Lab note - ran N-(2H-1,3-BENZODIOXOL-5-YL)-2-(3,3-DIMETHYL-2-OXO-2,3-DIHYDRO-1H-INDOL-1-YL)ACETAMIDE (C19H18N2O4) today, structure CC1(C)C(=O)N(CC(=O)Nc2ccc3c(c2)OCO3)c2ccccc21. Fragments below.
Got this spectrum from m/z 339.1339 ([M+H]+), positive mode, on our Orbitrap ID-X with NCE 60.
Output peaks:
Ion m/z	I(rel)
118.065	4
131.073	10
146.096	100
174.091	15
